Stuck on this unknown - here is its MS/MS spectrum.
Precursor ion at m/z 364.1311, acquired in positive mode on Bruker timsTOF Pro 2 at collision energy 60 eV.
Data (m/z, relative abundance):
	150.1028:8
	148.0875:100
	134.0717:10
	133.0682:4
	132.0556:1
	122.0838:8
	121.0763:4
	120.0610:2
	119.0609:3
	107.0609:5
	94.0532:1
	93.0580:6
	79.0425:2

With [M+H]+ as the ion type, we get M = 364.1311 - 1.0073 = 363.1238.
95 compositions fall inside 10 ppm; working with C15H20F3N3O2S (+2.7 ppm; RDBE 6).
With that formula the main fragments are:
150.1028 C8H12N3+, loss of C7H9F3O2S
148.0875 C8H10N3+, loss of C7H11F3O2S
134.0717 C7H8N3+, loss of C8H13F3O2S
122.0838 C7H10N2+, loss of C8H11F3NO2S
121.0763 C7H9N2+, loss of C8H12F3NO2S
119.0609 C7H7N2+, loss of C8H14F3NO2S
107.0609 C6H7N2+, loss of C9H14F3NO2S
Spectrum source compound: CN1CCN(S(=O)(=O)C2CCC(C(F)(F)F)CC2)c2cnccc21, C15H20F3N3O2S.
